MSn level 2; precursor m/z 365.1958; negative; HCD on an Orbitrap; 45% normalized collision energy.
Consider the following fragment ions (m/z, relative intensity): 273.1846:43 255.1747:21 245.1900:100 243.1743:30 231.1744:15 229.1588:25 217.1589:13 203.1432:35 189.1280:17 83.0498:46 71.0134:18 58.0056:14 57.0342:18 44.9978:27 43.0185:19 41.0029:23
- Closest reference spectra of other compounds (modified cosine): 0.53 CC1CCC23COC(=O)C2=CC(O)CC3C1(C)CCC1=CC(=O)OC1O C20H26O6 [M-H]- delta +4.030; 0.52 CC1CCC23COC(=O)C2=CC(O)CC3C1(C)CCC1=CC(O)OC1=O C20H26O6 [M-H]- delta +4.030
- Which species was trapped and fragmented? [M-H]-
- what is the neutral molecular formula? C20H30O6
- Interpret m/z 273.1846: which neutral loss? C2H4O4
- Annotated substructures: lactone, alcohol, epoxide
- Exam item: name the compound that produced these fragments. challenge-230
- Annotated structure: CC1CCC2(C)C(CC(O)C(O)C23CO3)C1(C)CCC1=CC(O)OC1=O
